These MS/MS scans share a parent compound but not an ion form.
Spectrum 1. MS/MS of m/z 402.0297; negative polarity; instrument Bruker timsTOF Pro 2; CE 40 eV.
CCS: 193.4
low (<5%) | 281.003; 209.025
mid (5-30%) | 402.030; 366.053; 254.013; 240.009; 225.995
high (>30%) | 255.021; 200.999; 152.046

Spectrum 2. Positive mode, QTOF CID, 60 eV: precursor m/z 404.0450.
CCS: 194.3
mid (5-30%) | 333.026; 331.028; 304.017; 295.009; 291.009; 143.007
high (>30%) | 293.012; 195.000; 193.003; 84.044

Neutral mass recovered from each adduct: 403.0370 from 402.0297 as [M-H]-; 403.0377 from 404.0450 as [M+H]+.
Identify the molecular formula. C16H13ClF3N3O2S. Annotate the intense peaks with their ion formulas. from the [M+H]+ precursor, 331.028 C14H11ClF3N2S+; 193.003 C8H5ClF3+; 84.044 C4H6NO+. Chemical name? N-(5-{[2-chloro-5-(trifluoromethyl)phenyl]methyl}-1,3-thiazol-2-yl)-5-oxopyrrolidine-2-carboxamide. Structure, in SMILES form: O=C1CCC(C(=O)Nc2ncc(Cc3cc(C(F)(F)F)ccc3Cl)s2)N1.
